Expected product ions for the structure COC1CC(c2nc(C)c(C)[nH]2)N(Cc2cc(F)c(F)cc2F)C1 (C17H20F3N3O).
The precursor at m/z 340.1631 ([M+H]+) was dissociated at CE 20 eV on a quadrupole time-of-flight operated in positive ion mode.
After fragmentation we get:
|| mz || Relative ||
|| 340.164 || 64.5 ||
|| 308.138 || 9.0 ||
|| 244.095 || 100.0 ||
|| 212.069 || 10.2 ||
|| 145.027 || 2.3 ||
|| 135.093 || 4.6 ||
|| 97.077 || 34.5 ||
